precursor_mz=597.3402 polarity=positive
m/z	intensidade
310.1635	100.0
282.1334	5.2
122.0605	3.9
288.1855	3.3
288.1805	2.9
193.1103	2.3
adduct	[2M+Na]+
formula	C15H21N5O
fragments	310.1635 C15H21N5NaO+, 282.1334 C13H17N5NaO+, 122.0605 C7H8NO+
groups	amide
smiles	Cc1ccc(C(=O)NCc2nnc(C3CCC3)n2C)n1C
instrument	Bruker timsTOF Pro 2
collision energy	stepped 20/40/60 eV
ccs	244.7
